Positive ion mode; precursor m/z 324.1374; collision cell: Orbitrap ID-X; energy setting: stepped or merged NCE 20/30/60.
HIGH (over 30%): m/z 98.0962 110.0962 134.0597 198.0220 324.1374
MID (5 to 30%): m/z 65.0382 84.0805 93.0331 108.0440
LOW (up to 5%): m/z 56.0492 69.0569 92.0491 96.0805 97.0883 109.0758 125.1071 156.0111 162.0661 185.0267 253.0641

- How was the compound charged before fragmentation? [M+H]+
- Looking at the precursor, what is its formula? C15H22N3O3S+
- Main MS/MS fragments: 198.0220 C8H8NO3S+, 134.0597 C8H8NO+, 110.0962 C7H12N+
- Seeing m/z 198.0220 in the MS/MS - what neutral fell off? C7H14N2
- Chemical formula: C15H21N3O3S
- How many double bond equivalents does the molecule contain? 7
- Substructures: amide; tertiary amine; sulfonamide; benzene ring; pyrrolidine
- Enter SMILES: CC(=O)Nc1ccc(S(=O)(=O)N2CC(N3CCCC3)C2)cc1
